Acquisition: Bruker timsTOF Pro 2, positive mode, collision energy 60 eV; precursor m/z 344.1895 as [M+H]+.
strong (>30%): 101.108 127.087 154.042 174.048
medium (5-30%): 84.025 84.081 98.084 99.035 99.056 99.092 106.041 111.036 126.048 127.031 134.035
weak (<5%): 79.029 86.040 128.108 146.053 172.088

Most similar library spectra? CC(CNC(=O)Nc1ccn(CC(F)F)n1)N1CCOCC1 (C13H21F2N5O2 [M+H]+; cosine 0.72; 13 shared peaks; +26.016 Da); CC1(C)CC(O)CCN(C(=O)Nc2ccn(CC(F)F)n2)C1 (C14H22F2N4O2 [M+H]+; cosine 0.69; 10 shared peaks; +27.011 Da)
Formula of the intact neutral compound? C15H23F2N5O2
What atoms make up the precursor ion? C15H24F2N5O2+
Structure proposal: CC(C)C(=O)N1CCCN(C(=O)Nc2ccn(CC(F)F)n2)CC1
